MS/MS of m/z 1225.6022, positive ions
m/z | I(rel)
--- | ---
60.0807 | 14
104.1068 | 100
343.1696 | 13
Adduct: [M]+
Formula: C63H85N8O17+
Fragments: 343.1696 C24H23O2+; 104.1068 C5H14NO+; 60.0807 C3H10N+
Class: Organic acids and derivatives > Carboxylic acids and derivatives
Name: Rezafungin
Smiles: CCCCCOc1ccc(-c2ccc(-c3ccc(C(=O)NC4CC(O)C(OCC[N+](C)(C)C)NC(=O)C5C(O)C(C)CN5C(=O)C(C(C)O)NC(=O)C(C(O)C(O)c5ccc(O)cc5)NC(=O)C5CC(O)CN5C(=O)C(C(C)O)NC4=O)cc3)cc2)cc1
Instrument: Orbitrap ID-X
Collision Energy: NCE 60
